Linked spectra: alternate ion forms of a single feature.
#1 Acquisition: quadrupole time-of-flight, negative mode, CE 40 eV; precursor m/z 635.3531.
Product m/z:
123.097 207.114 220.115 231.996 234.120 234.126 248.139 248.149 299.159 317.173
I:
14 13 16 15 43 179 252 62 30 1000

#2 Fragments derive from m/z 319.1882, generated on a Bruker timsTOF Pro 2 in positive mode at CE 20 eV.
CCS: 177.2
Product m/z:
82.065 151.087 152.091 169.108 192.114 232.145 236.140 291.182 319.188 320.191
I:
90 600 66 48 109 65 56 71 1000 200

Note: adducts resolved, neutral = 318.1802 from 635.3531 as [2M-H]-; 318.1809 from 319.1882 as [M+H]+.
FORMULA	C15H22N6O2
FRAGMENTS	from the [M+H]+ precursor, 236.140 C12H18N3O2+, 232.145 C13H18N3O+, 192.114 C10H14N3O+, 151.087 C8H11N2O+, 82.065 C5H8N+
SMILES	CC(C)(C)c1cc(C(=O)N2CCC(O)(Cn3ccnn3)C2)[nH]n1
